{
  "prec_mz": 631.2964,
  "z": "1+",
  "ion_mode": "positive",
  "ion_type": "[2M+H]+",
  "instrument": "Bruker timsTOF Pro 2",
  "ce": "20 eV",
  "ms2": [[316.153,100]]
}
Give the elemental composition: C14H17N7O2.
